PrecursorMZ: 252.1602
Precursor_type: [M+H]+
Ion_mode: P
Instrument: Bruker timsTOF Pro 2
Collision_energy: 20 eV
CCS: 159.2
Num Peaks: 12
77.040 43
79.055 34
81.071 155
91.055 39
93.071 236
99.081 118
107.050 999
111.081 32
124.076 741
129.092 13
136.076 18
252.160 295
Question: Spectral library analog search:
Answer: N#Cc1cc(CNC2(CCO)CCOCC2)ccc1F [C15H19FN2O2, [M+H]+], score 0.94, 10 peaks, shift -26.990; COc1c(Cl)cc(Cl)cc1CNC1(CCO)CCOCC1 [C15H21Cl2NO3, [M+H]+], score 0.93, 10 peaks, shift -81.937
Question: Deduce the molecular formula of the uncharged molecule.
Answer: C14H21NO3
Question: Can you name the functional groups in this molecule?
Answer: phenol, alcohol, secondary amine, benzene ring
Question: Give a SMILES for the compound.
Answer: c1c(O)cccc1CNC1(CCO)CCOCC1
